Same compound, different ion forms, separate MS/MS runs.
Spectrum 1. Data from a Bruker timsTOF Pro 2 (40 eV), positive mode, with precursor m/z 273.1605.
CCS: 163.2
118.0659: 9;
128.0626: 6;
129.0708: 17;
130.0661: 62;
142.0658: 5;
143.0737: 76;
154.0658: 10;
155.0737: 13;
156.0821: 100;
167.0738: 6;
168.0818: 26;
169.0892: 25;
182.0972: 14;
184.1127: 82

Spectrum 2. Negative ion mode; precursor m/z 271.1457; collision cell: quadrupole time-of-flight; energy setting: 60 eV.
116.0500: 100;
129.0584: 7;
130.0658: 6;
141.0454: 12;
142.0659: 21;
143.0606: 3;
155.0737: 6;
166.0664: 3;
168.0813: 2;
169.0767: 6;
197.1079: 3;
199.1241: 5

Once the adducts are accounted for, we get 272.1532 from 273.1605 as [M+H]+, 272.1530 from 271.1457 as [M-H]-.
{"formula": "C16H20N2O2", "fragments": "from the [M-H]- precursor, 142.0659 C10H8N-; 141.0454 C9H5N2-; 130.0658 C9H8N-; 129.0584 C9H7N-; 116.0500 C8H6N-", "smiles": "O=C(O)CCN1CCCCC1c1cc2ccccc2[nH]1"}
